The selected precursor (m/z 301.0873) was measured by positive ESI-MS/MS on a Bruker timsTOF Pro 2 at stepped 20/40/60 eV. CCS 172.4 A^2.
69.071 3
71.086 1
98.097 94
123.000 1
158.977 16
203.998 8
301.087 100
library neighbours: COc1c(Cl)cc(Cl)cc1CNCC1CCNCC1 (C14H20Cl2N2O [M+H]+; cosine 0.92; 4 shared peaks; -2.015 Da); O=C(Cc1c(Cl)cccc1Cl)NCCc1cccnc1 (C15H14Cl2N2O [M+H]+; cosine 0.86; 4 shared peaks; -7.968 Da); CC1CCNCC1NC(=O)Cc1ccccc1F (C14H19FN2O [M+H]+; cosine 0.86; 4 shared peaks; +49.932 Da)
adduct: [M+H]+
neutral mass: 300.0796
formula: C14H18Cl2N2O
fragments: 203.998 C8H8Cl2NO+; 158.977 C7H5Cl2+; 98.097 C6H12N+
smiles: CC1(NC(=O)Cc2cc(Cl)cc(Cl)c2)CCNCC1
